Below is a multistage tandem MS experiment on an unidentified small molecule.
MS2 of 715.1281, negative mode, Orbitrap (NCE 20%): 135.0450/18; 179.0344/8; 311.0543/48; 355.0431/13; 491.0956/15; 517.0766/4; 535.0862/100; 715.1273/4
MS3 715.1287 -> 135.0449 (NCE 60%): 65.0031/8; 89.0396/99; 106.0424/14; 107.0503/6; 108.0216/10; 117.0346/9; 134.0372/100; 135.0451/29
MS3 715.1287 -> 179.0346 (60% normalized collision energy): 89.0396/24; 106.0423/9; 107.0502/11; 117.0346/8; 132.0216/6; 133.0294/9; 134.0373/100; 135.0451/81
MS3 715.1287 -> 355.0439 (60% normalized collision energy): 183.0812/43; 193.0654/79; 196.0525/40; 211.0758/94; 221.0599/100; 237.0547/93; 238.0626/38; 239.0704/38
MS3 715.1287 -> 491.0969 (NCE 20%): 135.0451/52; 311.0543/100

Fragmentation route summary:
C36H27O16- -(C28H20O14)-> C8H7O2-
C36H27O16- -(C27H20O12)-> C9H7O4-
C36H27O16- -(C18H16O8)-> C18H11O8-
C36H27O16- -(C10H8O6)-> C26H19O10-
{"adduct": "[M-H]-", "formula": "C36H28O16", "smiles": "O=C(C=Cc1cc(O)c2oc(-c3ccc(O)c(O)c3)c(C(=O)OC(Cc3ccc(O)c(O)c3)C(=O)O)c2c1)OC(Cc1ccc(O)c(O)c1)C(=O)O", "name": "Schizotenuin A"}
